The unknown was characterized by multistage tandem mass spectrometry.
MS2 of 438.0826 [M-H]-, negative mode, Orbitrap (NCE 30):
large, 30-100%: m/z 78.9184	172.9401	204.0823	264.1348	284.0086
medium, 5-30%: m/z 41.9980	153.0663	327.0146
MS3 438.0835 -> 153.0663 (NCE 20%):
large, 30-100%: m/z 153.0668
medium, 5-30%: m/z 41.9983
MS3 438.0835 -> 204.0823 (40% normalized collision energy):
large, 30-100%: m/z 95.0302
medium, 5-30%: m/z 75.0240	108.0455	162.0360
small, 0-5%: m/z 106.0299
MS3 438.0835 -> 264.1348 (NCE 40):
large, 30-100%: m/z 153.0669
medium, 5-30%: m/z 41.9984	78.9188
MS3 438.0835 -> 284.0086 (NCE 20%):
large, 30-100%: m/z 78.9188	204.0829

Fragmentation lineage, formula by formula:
C19H22BrFN3O3- -(C12H13BrFNO)-> C7H9N2O2-
C19H22BrFN3O3- -(C6H4BrF)-> C13H18N3O3-
Question: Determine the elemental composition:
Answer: C19H23BrFN3O3
Question: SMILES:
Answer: CC1CCNC(=O)C1NC(=O)C1CCCCN1C(=O)c1ccc(Br)c(F)c1
